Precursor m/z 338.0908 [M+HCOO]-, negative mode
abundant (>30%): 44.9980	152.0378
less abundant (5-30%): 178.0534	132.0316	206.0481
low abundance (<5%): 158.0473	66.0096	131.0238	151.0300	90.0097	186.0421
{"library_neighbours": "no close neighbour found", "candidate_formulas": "C12H12FN5O3 (+0.6 ppm), C14H16ClN3O2 (-1.7 ppm), C8H16F4N3O2P (+3.3 ppm), C9H19ClF3N3S (-4.9 ppm); 18 CHNOPSFCl formulas within 5 ppm", "formula": "C12H12FN5O3", "groups": "alcohol; imidazole; pyrimidine; aryl fluoride; alkyne", "smiles": "C#CC1(CO)OC(n2cnc3c(N)nc(F)nc32)CC1O", "name": "Islatravir", "instrument": "Orbitrap ID-X", "collision_energy": "NCE 60"}
